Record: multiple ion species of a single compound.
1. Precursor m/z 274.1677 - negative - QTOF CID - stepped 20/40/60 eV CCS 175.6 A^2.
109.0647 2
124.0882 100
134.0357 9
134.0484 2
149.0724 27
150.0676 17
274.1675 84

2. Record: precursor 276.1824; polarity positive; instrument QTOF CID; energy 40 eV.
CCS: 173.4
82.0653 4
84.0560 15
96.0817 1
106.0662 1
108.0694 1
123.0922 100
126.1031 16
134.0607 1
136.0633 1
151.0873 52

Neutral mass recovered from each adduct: 275.1750 from 274.1677 as [M-H]-, 275.1751 from 276.1824 as [M+H]+.
What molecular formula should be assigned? C14H21N5O
Which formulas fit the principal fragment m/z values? from the [M-H]- precursor, 150.0676 C7H8N3O-; 149.0724 C8H9N2O-; 134.0357 C6H4N3O-; 124.0882 C6H10N3-
Structure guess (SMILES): Cc1nn(C)c(C)c1CC(=O)Nc1cc(C(C)C)n[nH]1
